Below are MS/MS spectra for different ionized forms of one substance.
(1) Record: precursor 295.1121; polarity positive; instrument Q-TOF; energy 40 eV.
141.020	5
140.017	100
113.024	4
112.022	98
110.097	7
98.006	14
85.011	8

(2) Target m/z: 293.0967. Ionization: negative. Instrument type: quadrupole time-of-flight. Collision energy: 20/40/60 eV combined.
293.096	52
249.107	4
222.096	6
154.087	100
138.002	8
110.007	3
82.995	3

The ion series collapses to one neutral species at 294.1048 from 295.1121 as [M+H]+; 294.1040 from 293.0967 as [M-H]-.
formula: C14H18N2O3S
fragments: from the [M-H]- precursor, 249.107 C13H17N2OS-, 222.096 C12H16NOS-, 154.087 C8H12NO2-, 138.002 C6H4NOS-, 82.995 C4H3S-
smiles: O=C(O)C1C2CCCC2CN1C(=O)CCc1cscn1
